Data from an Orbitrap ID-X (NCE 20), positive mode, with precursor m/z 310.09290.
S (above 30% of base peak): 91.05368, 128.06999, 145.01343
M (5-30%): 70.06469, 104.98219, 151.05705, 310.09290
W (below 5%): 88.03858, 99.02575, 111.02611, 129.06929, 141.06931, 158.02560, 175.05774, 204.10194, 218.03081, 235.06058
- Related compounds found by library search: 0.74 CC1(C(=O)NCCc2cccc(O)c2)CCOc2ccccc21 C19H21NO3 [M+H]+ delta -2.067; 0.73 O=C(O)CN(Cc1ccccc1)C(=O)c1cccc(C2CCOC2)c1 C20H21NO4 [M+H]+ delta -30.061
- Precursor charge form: [M+H-H2O]+
- Molecular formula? C15H21NO3S2
- Which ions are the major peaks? 145.01343 C6H9S2+, 128.06999 C6H10NO2+, 91.05368 C7H7+
- Identify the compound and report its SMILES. O=C(COCc1ccccc1)NCC1(O)CSCCSC1
